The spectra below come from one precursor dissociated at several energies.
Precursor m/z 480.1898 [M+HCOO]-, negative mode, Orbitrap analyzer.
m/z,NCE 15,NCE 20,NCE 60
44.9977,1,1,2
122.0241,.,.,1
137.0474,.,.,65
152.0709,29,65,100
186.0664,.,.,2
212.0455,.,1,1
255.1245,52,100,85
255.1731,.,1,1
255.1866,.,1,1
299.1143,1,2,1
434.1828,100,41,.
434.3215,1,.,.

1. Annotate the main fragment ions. 434.1828 C23H24N5O4-; 255.1245 C14H15N4O-
2. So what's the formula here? C23H25N5O4
3. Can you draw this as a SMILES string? COc1cc(NC(=O)Nc2cccc(-c3ccc(N4CCOCC4)nn3)c2)cc(OC)c1
4. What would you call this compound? 3-(3,5-DIMETHOXYPHENYL)-1-{3-[6-(MORPHOLIN-4-YL)PYRIDAZIN-3-YL]PHENYL}UREA
